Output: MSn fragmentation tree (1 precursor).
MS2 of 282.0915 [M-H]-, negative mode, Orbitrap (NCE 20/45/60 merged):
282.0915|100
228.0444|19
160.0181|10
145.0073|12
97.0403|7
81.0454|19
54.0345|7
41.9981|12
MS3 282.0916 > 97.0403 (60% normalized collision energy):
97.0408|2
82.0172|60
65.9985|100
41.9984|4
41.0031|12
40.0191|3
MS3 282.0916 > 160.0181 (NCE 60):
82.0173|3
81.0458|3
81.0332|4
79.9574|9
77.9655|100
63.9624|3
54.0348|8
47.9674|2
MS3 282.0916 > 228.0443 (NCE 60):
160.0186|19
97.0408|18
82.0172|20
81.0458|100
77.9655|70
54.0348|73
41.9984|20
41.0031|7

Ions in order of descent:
C12H16N3O3S- -(C8H10O)-> C4H6N3O2S-
C12H16N3O3S- -(C4H6)-> C8H10N3O3S-
- Identify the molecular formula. C12H17N3O3S
- Connectivity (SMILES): CC1CC=CCC1C(=O)NS(=O)(=O)c1ccnn1C
